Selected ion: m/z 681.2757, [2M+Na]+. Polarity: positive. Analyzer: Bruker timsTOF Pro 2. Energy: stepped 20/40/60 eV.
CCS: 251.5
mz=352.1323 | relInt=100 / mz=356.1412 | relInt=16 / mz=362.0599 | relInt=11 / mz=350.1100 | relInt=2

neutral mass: 329.1427
formula: C19H20FNO3
fragments: 352.1323 C19H20FNNaO3+
